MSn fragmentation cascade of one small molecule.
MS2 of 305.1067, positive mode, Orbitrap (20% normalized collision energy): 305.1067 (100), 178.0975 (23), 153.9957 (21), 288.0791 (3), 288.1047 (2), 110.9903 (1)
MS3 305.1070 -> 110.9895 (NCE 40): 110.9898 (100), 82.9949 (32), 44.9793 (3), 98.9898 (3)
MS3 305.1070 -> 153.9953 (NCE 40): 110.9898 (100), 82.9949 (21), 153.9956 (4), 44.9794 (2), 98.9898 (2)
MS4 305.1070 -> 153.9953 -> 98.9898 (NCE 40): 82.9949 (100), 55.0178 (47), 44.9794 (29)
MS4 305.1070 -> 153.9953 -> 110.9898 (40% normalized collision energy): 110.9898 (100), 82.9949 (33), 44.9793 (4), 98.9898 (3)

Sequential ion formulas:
C14H17N4O2S+ -(C9H14N4O)-> C5H3OS+
C14H17N4O2S+ -(C8H13N3)-> C6H4NO2S+ -(C2HNO)-> C4H3OS+
C14H17N4O2S+ -(C8H13N3)-> C6H4NO2S+ -(CHNO)-> C5H3OS+
adduct: [M+H]+
formula: C14H16N4O2S
smiles: NC(=O)c1ccc(C(=O)N2CCC(c3ncc[nH]3)CC2)s1
